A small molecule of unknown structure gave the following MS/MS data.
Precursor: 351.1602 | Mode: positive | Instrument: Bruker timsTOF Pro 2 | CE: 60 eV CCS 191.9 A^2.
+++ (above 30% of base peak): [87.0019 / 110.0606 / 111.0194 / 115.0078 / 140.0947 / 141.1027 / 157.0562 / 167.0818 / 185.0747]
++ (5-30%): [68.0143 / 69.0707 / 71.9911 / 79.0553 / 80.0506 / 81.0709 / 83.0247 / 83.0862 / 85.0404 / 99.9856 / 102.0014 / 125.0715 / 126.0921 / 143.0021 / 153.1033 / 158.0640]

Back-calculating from [M+H]+, 351.1602 - 1.0073 yields a neutral mass of 350.1529 Da.
69 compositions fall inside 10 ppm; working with C15H22N6O2S (+1.2 ppm; RDBE 8).
Taking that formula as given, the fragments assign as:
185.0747 C8H13N2OS+, loss of C7H10N4O
167.0818 C8H11N2O2+, loss of C7H12N4S
157.0562 C5H9N4S+, loss of C10H14N2O2
141.1027 C7H13N2O+, loss of C8H10N4OS
115.0078 C2H3N4S+, loss of C13H20N2O2
111.0194 C4H3N2O2+, loss of C11H20N4S
110.0606 C6H8NO+, loss of C9H15N5OS
Fragment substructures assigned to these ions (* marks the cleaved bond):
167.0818 *C(=O)Nc1cc(C(C)(C)C)no1
141.1027 *Nc1cc(C(C)(C)C)no1
115.0078 *CSc1nnnn1*
111.0194 *C(=O)Nc1cc(*)no1
Identification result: N-(3-tert-butyl-1,2-oxazol-5-yl)-2-[(1-cyclopentyl-1H-1,2,3,4-tetrazol-5-yl)sulfanyl]acetamide (C15H22N6O2S) with SMILES CC(C)(C)c1cc(NC(=O)CSc2nnnn2C2CCCC2)on1.
